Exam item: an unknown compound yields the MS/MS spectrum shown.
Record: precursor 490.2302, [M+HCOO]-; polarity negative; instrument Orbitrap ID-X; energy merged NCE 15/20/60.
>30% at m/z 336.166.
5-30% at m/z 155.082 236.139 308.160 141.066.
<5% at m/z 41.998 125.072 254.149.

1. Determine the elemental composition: C22H31N5O5
2. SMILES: CC(C)CC(NC(=O)OCc1ccccc1)C(=O)NC(C(=O)NCC(=O)C=[N+]=[N-])C(C)C
3. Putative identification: Z-Lvg-chn2
